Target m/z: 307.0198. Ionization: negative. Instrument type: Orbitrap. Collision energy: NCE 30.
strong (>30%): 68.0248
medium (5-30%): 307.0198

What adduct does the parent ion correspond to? [M-H]-. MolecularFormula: C12H13BrN4O. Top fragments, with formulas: 68.0248 C2H2N3-. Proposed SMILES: CC(Cn1cncn1)C(=O)Nc1ccc(Br)cc1.
